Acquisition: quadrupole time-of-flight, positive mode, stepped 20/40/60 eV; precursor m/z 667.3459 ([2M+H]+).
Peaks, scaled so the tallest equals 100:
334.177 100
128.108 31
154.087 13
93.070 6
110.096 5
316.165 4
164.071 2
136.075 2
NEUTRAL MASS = 333.1689
FORMULA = C17H23N3O4
FRAGMENTS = 334.177 C17H24N3O4+; 316.165 C17H22N3O3+; 154.087 C8H12NO2+; 128.108 C7H14NO+; 110.096 C7H12N+; 93.070 C7H9+
SMILES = NC(=O)COc1cccc(CNC(=O)N2C3CCC2CC(O)C3)c1
